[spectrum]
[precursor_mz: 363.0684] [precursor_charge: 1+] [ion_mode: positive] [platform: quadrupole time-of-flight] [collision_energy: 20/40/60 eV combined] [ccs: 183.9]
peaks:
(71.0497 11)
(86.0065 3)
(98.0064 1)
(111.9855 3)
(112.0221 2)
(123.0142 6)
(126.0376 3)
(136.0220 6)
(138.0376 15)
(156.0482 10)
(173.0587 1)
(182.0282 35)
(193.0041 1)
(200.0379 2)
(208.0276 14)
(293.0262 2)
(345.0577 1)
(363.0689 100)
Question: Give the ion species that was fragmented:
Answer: [M+H]+
Question: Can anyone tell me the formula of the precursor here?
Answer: C16H16ClN4O2S+
Question: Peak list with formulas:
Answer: 208.0276 C9H7ClN3O+, 182.0282 C8H8NO2S+, 138.0376 C7H8NS+
Question: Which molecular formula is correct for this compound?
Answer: C16H15ClN4O2S
Question: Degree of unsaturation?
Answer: 11
Question: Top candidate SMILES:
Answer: Cn1c(NC(=O)c2csc(C3CCCO3)n2)nc2cccc(Cl)c21
